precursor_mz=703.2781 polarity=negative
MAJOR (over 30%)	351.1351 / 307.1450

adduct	[2M-H]-
formula	C20H20N2O4
fragments	351.1351 C20H19N2O4-, 307.1450 C19H19N2O2-
groups	carboxylic acid; amide; lactam; benzene ring
smiles	CC(NC(=O)c1ccc2c(c1)CCCC(=O)N2)(C(=O)O)c1ccccc1
instrument	Bruker timsTOF Pro 2
collision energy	20 eV
ccs	267.0
